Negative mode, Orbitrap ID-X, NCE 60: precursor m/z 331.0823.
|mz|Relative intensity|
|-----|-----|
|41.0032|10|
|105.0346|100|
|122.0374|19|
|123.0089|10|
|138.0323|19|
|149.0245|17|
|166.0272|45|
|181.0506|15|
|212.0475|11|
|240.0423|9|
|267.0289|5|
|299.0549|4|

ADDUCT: [M-H]-
CANDIDATE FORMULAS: C17H16O7 (-0.1 ppm), C13H13ClN8O (-1.5 ppm), C11H17FN6OS2 (+1.9 ppm), C9H19F2N4O3PS (+3.7 ppm), C18H17FO3S (+4.0 ppm); 45 CHNOPSFCl formulas within 5 ppm
FORMULA: C17H16O7
FRAGMENTS: 166.0272 C8H6O4-, 122.0374 C7H6O2-, 105.0346 C7H5O-
CLASS: Benzophenones
SMILES: c1(O)cc(C)cc(O)c1C(=O)c1c(OC)cc(O)cc1C(=O)OC
NAME: Sulochrin
REPORTED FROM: Aspergillus terreus, Penicillium glabrum, Penicillium implicatum and others
